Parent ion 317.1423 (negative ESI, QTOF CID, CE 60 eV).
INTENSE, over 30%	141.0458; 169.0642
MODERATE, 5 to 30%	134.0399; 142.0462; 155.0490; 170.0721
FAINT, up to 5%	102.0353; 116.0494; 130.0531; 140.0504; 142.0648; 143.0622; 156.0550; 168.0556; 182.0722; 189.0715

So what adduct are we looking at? [M-H]-. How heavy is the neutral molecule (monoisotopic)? 318.1492. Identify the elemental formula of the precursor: C16H18FN4O2-. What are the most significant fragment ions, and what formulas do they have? 170.0721 C10H8N3-; 141.0458 C9H5N2-. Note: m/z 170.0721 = C10H8N3-. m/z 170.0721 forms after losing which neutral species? C6H10FNO2. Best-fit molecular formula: C16H19FN4O2. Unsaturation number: 9. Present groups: carboxylic acid; tertiary amine; benzene ring; aryl fluoride. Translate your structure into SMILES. CCC(C(=O)O)N1CCn2c(Cc3ccccc3F)nnc2C1. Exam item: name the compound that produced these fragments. 2-{3-[(2-fluorophenyl)methyl]-5H,6H,7H,8H-[1,2,4]triazolo[4,3-a]pyrazin-7-yl}butanoic acid.
